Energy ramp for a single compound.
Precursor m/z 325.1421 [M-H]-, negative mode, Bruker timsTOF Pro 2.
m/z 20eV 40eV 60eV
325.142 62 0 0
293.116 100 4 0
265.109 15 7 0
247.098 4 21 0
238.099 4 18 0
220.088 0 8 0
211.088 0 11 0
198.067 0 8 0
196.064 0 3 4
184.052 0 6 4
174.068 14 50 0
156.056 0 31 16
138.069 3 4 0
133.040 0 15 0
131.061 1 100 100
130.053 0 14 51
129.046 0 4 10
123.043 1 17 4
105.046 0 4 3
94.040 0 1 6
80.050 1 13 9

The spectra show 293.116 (C15H13N6O-) as the strongest signal at low energy, with 131.061 (C8H7N2-) taking its place at high energy.
- What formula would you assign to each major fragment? 293.116 C15H13N6O-, 238.099 C14H12N3O-, 211.088 C13H11N2O-, 174.068 C9H8N3O-, 156.056 C9H6N3-, 133.040 C7H5N2O-, 131.061 C8H7N2-, 130.053 C8H6N2-
- Top-ranked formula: C16H18N6O2
- Propose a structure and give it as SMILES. COC1CN(C(=O)c2cc(C)cc3c[nH]nc23)CC1c1c[nH]nn1
